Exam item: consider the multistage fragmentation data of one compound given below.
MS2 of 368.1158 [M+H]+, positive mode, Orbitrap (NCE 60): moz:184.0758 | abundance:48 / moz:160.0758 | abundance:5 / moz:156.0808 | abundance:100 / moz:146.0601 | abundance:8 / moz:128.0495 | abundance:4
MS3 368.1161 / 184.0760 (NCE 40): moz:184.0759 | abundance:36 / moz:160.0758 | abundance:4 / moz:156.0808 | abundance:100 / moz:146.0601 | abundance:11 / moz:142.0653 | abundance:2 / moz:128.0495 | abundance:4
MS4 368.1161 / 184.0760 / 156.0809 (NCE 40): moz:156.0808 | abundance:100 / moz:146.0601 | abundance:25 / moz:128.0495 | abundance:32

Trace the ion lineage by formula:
C20H19ClN3O2+, minus C8H9ClN2O gives C12H10NO+, minus CO gives C11H10N+
Q: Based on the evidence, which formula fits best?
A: C20H18ClN3O2
Q: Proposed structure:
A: c1cc2ccccc2nc1CCC(=O)NCC(=O)Nc1ccc(Cl)cc1
